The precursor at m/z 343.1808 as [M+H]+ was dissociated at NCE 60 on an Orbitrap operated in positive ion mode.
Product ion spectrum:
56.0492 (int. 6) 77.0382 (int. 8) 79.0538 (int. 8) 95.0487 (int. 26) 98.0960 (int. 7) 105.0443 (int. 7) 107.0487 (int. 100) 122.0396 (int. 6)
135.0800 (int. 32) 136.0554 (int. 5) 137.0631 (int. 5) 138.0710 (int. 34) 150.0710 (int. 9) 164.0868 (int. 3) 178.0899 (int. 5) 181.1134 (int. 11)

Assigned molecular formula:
C20H23FN2O2
Which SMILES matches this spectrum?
CCC(Oc1ccccc1)C(=O)N1CCN(c2ccc(F)cc2)CC1
